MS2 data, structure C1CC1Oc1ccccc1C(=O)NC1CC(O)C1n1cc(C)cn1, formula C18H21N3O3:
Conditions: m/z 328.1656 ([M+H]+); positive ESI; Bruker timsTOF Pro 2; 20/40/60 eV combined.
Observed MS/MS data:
**5–30 %** 79.055 83.061 103.054 105.034 121.029 128.062 131.086 143.050 143.086
**> 30 %** 77.039 91.054 105.070 115.055 117.070 133.029 133.065 161.060 161.097 208.145 328.166
CCS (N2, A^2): 177.2
